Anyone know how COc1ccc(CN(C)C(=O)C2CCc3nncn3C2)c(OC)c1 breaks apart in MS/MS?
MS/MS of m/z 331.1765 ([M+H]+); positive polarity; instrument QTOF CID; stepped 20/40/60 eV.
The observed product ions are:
77.0392 80 C6H5+, 78.0467 35 C6H6+, 91.0548 180 C7H7+, 106.0417 26 C5H4N3+, 121.0652 498 C8H9O+, 150.0665 28 C7H8N3O+, 151.0758 999 C9H11O2+, 331.1770 647 C17H23N4O3+
CCS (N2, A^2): 180.6
